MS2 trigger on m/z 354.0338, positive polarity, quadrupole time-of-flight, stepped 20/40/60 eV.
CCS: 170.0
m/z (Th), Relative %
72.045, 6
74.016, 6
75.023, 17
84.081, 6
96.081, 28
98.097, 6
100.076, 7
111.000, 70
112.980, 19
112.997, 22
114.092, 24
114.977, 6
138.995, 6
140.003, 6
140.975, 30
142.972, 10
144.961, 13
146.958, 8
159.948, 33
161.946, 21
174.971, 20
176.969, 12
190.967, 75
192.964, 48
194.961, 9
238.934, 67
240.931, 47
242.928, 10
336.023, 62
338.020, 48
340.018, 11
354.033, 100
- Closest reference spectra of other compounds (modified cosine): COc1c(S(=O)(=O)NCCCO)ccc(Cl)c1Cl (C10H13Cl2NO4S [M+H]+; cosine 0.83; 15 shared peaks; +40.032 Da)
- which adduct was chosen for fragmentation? [M+H]+
- So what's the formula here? C13H17Cl2NO4S
- What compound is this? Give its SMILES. COc1ccc(S(=O)(=O)N2CC(C)C(CO)C2)c(Cl)c1Cl
